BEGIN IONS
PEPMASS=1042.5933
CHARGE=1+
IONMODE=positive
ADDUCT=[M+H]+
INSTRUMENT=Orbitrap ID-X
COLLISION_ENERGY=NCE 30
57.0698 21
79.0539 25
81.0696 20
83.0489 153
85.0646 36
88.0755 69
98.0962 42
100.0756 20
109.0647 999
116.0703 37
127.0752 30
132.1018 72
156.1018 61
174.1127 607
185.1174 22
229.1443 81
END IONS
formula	C53H87NO19
class	Organooxygen compounds / Carbohydrates and carbohydrate conjugates
np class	Polyketides > Macrolides > Tylosins
name	Tylvalosin
smiles	CCC1OC(=O)CC(OC(C)=O)C(C)C(OC2OC(C)C(OC3CC(C)(O)C(OC(=O)CC(C)C)C(C)O3)C(N(C)C)C2O)C(CC=O)CC(C)C(=O)C=CC(C)=CC1COC1OC(C)C(O)C(OC)C1OC
reported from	Streptomyces thermotolerans
